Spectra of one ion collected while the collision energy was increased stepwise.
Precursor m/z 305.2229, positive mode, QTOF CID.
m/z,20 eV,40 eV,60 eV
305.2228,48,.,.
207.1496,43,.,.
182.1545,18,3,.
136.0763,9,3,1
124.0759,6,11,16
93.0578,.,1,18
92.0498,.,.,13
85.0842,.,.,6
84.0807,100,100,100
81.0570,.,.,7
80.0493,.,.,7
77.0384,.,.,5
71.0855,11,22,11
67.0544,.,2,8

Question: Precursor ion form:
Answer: [M+H]+
Question: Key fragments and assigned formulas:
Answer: 207.1496 C12H19N2O+, 182.1545 C11H20NO+, 124.0759 C7H10NO+, 93.0578 C6H7N+, 92.0498 C6H6N+, 84.0807 C5H10N+, 71.0855 C5H11+
Question: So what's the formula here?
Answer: C18H28N2O2
Question: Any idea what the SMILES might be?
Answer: C1CN(C(=O)C(CC)CC)CCC1Nc1cccc(OC)c1
